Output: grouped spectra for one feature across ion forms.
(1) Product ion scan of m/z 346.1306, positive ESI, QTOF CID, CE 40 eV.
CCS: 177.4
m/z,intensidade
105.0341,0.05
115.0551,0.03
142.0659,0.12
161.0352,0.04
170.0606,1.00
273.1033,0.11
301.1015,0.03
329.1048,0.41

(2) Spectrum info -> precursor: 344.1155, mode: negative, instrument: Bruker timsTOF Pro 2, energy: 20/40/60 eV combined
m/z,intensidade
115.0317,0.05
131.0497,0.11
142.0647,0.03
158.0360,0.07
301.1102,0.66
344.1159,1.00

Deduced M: 345.1233 from 346.1306 as [M+H]+, 345.1228 from 344.1155 as [M-H]-.
formula: C19H15N5O2
fragments: from the [M+H]+ precursor, 329.1048 C19H13N4O2+; 170.0606 C11H8NO+; 142.0659 C10H8N+; 105.0341 C7H5O+
smiles: Cc1ccc2cc(C(=O)Nc3ccc4[nH]nc(C(N)=O)c4c3)ccc2n1
